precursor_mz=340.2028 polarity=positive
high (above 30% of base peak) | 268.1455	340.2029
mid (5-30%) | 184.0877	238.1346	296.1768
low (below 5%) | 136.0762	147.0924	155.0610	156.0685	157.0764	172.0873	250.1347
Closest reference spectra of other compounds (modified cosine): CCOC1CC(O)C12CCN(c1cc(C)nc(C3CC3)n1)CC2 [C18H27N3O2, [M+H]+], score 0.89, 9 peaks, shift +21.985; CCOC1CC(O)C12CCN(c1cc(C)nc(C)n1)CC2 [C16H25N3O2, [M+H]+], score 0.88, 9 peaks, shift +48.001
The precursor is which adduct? [M+H]+
Formula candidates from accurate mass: C20H25N3O2 (+2.5 ppm), C15H26ClN7 (+5.0 ppm), C13H22FN9O (+7.0 ppm), C17H26F5N (-8.9 ppm); 29 CHNOPSFCl formulas within 10 ppm
Top-ranked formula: C20H25N3O2
Best-matching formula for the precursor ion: C20H26N3O2+
Annotate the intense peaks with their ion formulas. 296.1768 C18H22N3O+, 268.1455 C16H18N3O+, 238.1346 C15H16N3+, 184.0877 C11H10N3+, 157.0764 C10H9N2+
Anyone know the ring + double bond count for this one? 10
Suggested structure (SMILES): CCOC1CC(O)C12CCN(c1ccnc(-c3ccccc3)n1)CC2
Instrument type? Bruker timsTOF Pro 2
Which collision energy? 20/40/60 eV combined
CCS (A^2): 187.4
